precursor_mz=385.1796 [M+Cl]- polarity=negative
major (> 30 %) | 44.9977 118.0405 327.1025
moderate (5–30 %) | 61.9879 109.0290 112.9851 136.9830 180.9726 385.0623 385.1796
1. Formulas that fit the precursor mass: C21H34S2 (0.0 ppm), C21H26N4O (-1.3 ppm), C13H28ClFN8 (-2.1 ppm), C16H26F4N4 (+2.4 ppm); 14 CHNOPSFCl formulas within 5 ppm
2. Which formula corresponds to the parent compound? C21H26N4O
3. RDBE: 11
4. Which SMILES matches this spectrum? O=C(NC1CCc2nc[nH]c2C1)NC1C2CCC1Cc1ccccc1C2
5. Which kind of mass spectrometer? Orbitrap ID-X
6. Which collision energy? NCE 15/20/60 merged
